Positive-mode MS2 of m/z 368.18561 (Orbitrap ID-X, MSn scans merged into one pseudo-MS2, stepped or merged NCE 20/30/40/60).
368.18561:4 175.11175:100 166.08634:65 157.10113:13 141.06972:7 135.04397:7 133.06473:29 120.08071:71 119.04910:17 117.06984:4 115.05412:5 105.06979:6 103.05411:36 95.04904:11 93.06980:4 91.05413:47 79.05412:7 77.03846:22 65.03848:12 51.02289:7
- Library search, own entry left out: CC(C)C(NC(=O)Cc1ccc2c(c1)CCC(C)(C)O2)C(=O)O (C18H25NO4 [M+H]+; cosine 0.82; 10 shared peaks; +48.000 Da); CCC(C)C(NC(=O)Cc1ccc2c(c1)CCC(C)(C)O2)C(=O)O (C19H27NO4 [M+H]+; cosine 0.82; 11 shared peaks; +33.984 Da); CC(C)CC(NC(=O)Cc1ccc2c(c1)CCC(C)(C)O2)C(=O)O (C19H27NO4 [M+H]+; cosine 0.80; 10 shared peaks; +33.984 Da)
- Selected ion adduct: [M+H]+
- Formulas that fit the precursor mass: C22H25NO4 (-0.1 ppm), C14H27ClFN5O3 (-0.8 ppm), C19H26FNO5 (-3.2 ppm); 26 CHNOPSFCl formulas within 5 ppm
- State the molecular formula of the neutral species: C22H25NO4
- Fragment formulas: 175.11175 C12H15O+, 166.08634 C9H12NO2+, 120.08071 C8H10N+, 103.05411 C8H7+, 91.05413 C7H7+
- Marker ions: 120.08071 = phenylalanine immonium; 91.05413 = benzyl/tropylium; 77.03846 = phenyl
- What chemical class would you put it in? Organic acids and derivatives > Carboxylic acids and derivatives
- Which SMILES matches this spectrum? CC1(C)CCc2cc(CC(=O)NC(Cc3ccccc3)C(=O)O)ccc2O1
